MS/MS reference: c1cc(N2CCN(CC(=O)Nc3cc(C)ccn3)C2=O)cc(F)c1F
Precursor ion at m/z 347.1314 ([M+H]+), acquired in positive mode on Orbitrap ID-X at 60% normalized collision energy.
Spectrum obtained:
44.0494 (8), 56.0494 (63), 109.0759 (9), 121.0759 (6), 127.0353 (2), 140.0306 (10), 149.0709 (2), 154.0462 (5), 156.0618 (3), 166.0463 (6), 183.0729 (8), 211.0677 (100)
